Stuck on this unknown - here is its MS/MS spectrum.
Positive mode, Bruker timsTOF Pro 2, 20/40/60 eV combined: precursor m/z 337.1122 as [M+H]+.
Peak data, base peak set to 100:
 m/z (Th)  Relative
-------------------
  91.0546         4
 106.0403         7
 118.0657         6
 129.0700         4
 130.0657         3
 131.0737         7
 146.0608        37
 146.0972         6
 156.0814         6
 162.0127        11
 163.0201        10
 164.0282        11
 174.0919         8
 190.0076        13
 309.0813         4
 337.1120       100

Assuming [M+H]+, subtracting the adduct gives 337.1122 - 1.0073 = 336.1049 Da for the neutral.
Got 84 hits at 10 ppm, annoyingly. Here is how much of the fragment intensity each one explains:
C18H16N4OS +1.3 ppm, 100%
C15H17FN4O2S -2.1 ppm, 100%
C15H14F2N4O3 +4.5 ppm, 100%
Spectrum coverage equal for C18H16N4OS and C15H14F2N4O3. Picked C18H16N4OS, +1.3 ppm, RDBE 13.
Identify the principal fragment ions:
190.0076 C8H4N3OS+, loss of C10H13N
174.0919 C11H12NO+, loss of C7H5N3S
164.0282 C7H6N3S+, loss of C11H11NO
162.0127 C7H4N3S+, loss of C11H13NO
146.0608 C9H8NO+, loss of C9H9N3S
Fragment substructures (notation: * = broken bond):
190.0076 *C(=O)c1cnc(-c2ncccn2)s1
174.0919 *C(=O)N1CCCc2cccc(C)c21
164.0282 *c1cnc(-c2ncccn2)s1
162.0127 *c1cnc(-c2ncccn2)s1
The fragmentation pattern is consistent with Cc1cccc2c1N(C(=O)c1cnc(-c3ncccn3)s1)CCC2, formula C18H16N4OS.
